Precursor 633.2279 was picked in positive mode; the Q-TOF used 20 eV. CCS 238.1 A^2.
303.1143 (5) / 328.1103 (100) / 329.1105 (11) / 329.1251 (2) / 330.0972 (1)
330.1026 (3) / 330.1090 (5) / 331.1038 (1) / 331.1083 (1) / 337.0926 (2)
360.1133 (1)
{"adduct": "[2M+Na]+", "formula": "C15H19N3O2S"}
